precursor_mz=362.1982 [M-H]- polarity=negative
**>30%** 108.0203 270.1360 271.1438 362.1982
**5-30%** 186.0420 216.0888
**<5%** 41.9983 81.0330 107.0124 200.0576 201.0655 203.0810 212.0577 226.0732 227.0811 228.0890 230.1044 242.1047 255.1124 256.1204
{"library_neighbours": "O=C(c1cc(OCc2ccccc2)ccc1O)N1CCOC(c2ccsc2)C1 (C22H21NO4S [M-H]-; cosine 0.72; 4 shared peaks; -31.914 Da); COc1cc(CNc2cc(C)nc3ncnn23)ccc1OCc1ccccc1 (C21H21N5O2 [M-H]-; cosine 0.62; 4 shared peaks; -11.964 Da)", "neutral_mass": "363.2059", "formula": "C21H25N5O", "precursor_ion": "C21H24N5O-", "fragments": "271.1438 C14H17N5O-; 270.1360 C14H16N5O-; 228.0890 C11H10N5O-; 216.0888 C10H10N5O-; 201.0655 C9H7N5O-; 200.0576 C9H6N5O-; 186.0420 C8H4N5O-; 108.0203 C4H2N3O-", "name": "N-(1-benzyl-1H-pyrazol-4-yl)-3-cyclohexyl-1-methyl-1H-pyrazole-4-carboxamide", "smiles": "Cn1cc(C(=O)Nc2cnn(Cc3ccccc3)c2)c(C2CCCCC2)n1", "instrument": "Orbitrap ID-X, MSn scans merged into one pseudo-MS2", "collision_energy": "NCE 20/40/45/60 merged"}
